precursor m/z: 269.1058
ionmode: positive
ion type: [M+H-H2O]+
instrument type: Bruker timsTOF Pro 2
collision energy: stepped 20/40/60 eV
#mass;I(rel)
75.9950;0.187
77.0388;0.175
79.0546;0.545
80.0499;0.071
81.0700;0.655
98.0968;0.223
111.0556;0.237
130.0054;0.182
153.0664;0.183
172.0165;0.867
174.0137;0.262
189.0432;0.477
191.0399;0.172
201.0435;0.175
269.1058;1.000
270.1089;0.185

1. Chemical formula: C13H19ClN2O3
2. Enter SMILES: N(CCC1(O)CCC1)C(=O)CCc1c(C)noc1Cl
